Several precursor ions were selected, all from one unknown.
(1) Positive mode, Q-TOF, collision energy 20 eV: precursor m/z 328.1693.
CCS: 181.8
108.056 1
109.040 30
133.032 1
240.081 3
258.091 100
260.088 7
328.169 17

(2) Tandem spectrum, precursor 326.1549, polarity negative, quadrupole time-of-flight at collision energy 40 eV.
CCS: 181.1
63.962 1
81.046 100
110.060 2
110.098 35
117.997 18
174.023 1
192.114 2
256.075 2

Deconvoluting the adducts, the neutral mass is 327.1620 from 328.1693 as [M+H]+, 327.1622 from 326.1549 as [M-H]-.
Predicted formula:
C15H25N3O3S
What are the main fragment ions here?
from the [M-H]- precursor, 117.997 C3H4NO2S-; 81.046 C4H5N2-
Give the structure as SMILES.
CCC(CC)n1nc(C)cc1C(=O)NC1CCS(=O)(=O)CC1
